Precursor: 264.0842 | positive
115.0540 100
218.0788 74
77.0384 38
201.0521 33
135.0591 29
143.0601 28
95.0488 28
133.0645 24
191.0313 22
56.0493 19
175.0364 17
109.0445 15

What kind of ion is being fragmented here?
[M+H]+
So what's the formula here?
C11H12F3NO3
Assign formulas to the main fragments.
218.0788 C10H11F3NO+; 115.0540 C9H7+; 77.0384 C6H5+
Contained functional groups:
carboxylic acid; primary amine; benzene ring; trifluoromethyl
Best-matching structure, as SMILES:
CC(N)(Cc1ccc(OC(F)(F)F)cc1)C(=O)O
Instrument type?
Orbitrap ID-X
CE:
NCE 60%
